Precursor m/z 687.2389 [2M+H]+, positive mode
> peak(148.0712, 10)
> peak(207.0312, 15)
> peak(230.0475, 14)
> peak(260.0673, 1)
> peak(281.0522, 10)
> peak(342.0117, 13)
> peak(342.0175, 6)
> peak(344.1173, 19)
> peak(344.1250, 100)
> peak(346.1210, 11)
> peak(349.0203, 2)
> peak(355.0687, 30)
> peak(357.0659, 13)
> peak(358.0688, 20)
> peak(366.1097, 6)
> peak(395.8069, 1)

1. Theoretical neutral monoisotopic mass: 343.1177
2. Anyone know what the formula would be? C12H20F3N3O3S
3. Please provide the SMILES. O=C(C1CCCN1S(=O)(=O)CCC(F)(F)F)N1CCNCC1
4. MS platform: Bruker timsTOF Pro 2
5. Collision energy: 40 eV
6. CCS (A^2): 237.6
